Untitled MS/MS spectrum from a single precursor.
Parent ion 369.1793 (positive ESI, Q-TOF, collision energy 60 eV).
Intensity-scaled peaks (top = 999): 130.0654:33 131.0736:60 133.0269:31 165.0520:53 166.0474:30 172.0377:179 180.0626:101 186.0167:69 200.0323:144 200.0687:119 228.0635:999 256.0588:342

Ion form [M+H]+; neutral M computed as 369.1793 - 1.0073 = 368.1720.
Formula: C19H23F3N2O2, +2.3 ppm, RDBE 8 (one of 68 candidates at 10 ppm).
Assign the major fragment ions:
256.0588 C12H9F3NO2+, loss of C7H15N
228.0635 C11H9F3NO+, loss of C8H15NO
200.0687 C10H9F3N+, loss of C9H15NO2
200.0323 C9H5F3NO+, loss of C10H19NO
172.0377 C8H5F3N+, loss of C11H19NO2
Q: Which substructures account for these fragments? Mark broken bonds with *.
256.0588 *C(=O)c1cc(N2CCCC2=O)cc(C(F)(F)F)c1
228.0635 *c1cc(N2CCCC2=O)cc(C(F)(F)F)c1
The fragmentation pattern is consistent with CC1CCCC(C)N1C(=O)c1cc(N2CCCC2=O)cc(C(F)(F)F)c1, formula C19H23F3N2O2.
